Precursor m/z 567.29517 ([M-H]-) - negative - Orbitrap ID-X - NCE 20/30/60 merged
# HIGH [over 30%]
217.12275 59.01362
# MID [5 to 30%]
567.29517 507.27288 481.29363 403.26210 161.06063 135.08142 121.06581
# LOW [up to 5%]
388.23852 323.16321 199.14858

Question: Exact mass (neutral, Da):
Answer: 568.3036
Question: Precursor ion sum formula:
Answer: C33H43O8-
Question: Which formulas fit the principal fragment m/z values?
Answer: 507.27288 C31H39O6-; 481.29363 C30H41O5-; 403.26210 C28H35O2-; 217.12275 C14H17O2-; 161.06063 C10H9O2-; 135.08142 C9H11O-; 121.06581 C8H9O-; 59.01362 C2H3O2-
Question: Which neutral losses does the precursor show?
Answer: C2H4O2 (acetic acid) to 507.27288
Question: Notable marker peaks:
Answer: 59.01362 = acetate or sugar cross-ring ion
Question: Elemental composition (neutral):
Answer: C33H44O8
Question: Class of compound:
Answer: Steroid esters
Question: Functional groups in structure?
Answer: carboxylic acid; ester; ketone; steroid-type tetracycle; prenyl
Question: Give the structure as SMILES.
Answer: CC(=O)OC1CC2(C)C(CCC3C4(C)C=CC(=O)C(C)C4C(OC(C)=O)C(=O)C32C)C1=C(CCC=C(C)C)C(=O)O
Question: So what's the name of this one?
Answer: helvolic acid
